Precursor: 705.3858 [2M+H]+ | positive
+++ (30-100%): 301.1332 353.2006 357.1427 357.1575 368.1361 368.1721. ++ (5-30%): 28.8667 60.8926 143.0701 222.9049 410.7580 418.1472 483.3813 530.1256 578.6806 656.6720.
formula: C20H24N4O2
groups: amide, benzene ring, piperidine, pyrimidine
smiles: Cc1ccc(C(=O)N2CCC(NC(=O)C(C)c3cncnc3)CC2)cc1
instrument: Bruker timsTOF Pro 2
collision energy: 40 eV
ccs: 253.3
